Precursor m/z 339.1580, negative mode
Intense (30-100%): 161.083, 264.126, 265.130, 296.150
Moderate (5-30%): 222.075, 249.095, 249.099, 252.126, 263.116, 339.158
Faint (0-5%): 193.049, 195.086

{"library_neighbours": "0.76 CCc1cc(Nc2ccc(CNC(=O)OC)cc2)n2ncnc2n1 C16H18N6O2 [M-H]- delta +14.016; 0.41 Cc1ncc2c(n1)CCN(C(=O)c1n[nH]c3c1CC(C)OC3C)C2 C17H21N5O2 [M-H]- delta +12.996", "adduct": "[M-H]-", "candidate_formulas": "C19H23F3O2 (+0.8 ppm), C17H20N6O2 (+1.5 ppm), C19H26F2OS (-5.8 ppm), C10H25FN8S2 (+7.4 ppm), C14H30ClN2O3P (-8.8 ppm); 49 CHNOPSFCl formulas within 10 ppm", "formula": "C17H20N6O2", "smiles": "COC(=O)NCc1ccc(Nc2cc(C(C)C)nc3ncnn23)cc1", "instrument": "Bruker timsTOF Pro 2", "collision_energy": "40 eV", "ccs": "194.6"}
